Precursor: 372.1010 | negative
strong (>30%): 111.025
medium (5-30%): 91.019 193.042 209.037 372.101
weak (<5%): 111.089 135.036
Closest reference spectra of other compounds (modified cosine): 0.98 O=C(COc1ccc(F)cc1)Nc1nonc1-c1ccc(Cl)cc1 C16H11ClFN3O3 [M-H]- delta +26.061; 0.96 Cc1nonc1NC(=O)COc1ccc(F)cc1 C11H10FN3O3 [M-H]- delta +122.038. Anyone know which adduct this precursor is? [M-H]-. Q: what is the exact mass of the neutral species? 373.1074. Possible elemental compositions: C18H16FN3O5 (+2.4 ppm), C18H17ClFN5O (-6.1 ppm), C13H14F3N7O3 (-7.4 ppm); 114 CHNOPSFCl formulas within 10 ppm. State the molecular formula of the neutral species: C18H16FN3O5. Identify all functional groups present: amide; methoxy; benzene ring; aryl fluoride. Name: N-[4-(3,4-dimethoxyphenyl)-1,2,5-oxadiazol-3-yl]-2-(4-fluorophenoxy)acetamide. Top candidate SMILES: COc1ccc(-c2nonc2NC(=O)COc2ccc(F)cc2)cc1OC. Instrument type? Bruker timsTOF Pro 2. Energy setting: stepped 20/40/60 eV. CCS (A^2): 181.6.
